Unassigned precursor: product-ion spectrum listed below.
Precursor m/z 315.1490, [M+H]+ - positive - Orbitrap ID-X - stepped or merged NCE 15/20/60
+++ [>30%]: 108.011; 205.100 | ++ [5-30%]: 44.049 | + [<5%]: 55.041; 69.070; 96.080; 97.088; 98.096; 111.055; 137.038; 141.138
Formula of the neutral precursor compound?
C13H22N4O3S
Any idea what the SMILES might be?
Cc1ccc(OCC2CCN(S(=O)(=O)N(C)C)CC2)nn1
